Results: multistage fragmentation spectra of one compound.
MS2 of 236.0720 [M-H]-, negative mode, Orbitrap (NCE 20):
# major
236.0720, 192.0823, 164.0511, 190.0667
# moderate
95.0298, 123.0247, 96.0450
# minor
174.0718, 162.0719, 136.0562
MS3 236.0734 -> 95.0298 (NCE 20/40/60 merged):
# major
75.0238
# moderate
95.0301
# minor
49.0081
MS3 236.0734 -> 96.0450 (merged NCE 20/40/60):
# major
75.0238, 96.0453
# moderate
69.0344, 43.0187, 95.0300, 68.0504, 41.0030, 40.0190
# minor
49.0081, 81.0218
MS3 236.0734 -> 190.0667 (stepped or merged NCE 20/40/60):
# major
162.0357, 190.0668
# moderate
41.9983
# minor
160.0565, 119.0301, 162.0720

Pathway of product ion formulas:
C12H11FNO3- -(C6H7NO3)-> C6H4F-
C12H11FNO3- -(C7H5FO2)-> C5H6NO-
C12H11FNO3- -(CH2O2)-> C11H9FNO-
Q: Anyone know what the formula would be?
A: C12H12FNO3
Q: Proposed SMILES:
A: c1cc(C(=O)N2CCCC2C(=O)O)ccc1F
